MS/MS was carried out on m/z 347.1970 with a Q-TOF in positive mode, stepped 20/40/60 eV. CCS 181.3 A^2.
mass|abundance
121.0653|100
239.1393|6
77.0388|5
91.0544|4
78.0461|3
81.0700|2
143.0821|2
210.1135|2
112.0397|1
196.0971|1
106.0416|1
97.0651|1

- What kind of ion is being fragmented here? [M+H]+
- Which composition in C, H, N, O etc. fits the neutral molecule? C19H26N2O4
- Exam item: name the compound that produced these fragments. 1-[(4-methoxyphenyl)methyl]-5-oxo-N-[2-(oxolan-2-yl)ethyl]pyrrolidine-3-carboxamide
- Propose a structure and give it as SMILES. c1cc(CN2CC(C(=O)NCCC3CCCO3)CC2=O)ccc1OC
